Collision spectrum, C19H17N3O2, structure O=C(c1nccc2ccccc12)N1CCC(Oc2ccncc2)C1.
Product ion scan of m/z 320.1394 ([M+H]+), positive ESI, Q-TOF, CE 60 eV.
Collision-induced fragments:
- large (over 30%): 128.050 [C9H6N+]
- medium (5 to 30%): 96.045 [C5H6NO+],101.039
- small (up to 5%): 77.040 [C6H5+]
